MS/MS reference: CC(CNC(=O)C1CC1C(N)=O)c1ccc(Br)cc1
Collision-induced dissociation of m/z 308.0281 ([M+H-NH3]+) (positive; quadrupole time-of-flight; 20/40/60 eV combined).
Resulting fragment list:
major (30-100%)	117.0702 [C9H9+], 118.0777 [C9H10+], 168.9654 [C7H6Br+]
moderate (5-30%)	89.0388, 90.0464, 91.0538 [C7H7+], 94.0289 [C5H4NO+], 112.0394 [C5H6NO2+], 115.0546 [C9H7+], 152.0711 [C8H10NO2+], 196.9966 [C9H10Br+], 308.0283 [C14H15BrNO2+]
minor (0-5%)	95.0132 [C5H3O2+], 124.0400 [C6H6NO2+]
